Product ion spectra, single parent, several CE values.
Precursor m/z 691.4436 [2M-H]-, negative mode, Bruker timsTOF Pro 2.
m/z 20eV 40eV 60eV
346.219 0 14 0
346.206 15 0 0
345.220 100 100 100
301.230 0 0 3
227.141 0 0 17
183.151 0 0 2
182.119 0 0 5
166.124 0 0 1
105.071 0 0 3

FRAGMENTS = 345.220 C20H29N2O3-, 227.141 C11H19N2O3-
FORMULA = C20H30N2O3
SMILES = Cc1ccccc1CCNC(=O)C(C)N1CCCC(CCC(=O)O)C1
